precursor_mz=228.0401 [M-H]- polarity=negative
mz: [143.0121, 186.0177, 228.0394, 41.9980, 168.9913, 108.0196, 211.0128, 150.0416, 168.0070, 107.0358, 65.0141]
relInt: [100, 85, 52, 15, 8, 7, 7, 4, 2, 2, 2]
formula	C6H8ClN7O
precursor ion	C6H7ClN7O-
diagnostic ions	41.9980 = cyanate
class	Diazines / Pyrazines
name	Amiloride
smiles	NC(N)=NC(=O)c1nc(Cl)c(N)nc1N
instrument	Orbitrap ID-X
collision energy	NCE 20
